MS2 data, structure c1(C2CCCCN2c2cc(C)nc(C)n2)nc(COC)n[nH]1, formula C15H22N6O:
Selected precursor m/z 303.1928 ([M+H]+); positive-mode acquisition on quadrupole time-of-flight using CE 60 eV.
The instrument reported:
strong (>30%): 108.0684 [C6H8N2+] 136.0882 [C7H10N3+] 162.1033 [C9H12N3+] 190.1346 [C11H16N3+] 217.1455
medium (5-30%): 107.0611 [C6H7N2+] 148.0873 [C8H10N3+] 150.1032 [C8H12N3+]
